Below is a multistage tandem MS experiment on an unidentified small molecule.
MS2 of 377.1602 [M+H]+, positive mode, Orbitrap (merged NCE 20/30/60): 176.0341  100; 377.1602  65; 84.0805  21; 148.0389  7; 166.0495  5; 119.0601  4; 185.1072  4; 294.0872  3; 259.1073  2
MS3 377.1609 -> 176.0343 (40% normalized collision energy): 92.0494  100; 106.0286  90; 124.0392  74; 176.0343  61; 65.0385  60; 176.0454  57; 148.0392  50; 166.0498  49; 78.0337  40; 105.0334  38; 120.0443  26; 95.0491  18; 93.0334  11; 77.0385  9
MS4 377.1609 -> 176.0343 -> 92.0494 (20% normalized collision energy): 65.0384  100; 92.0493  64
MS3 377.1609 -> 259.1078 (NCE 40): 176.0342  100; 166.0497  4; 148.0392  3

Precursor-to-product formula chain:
C21H21N4O3+ -(C12H15N3)-> C9H6NO3+ -(C3O3)-> C6H6N+
C21H21N4O3+ -(C7H6N2)-> C14H15N2O3+
Anyone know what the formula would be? C21H20N4O3
Elucidated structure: N1C(=O)COc2ccc(C(=O)N3CCCCC3c3nc4ccccc4[nH]3)cc21
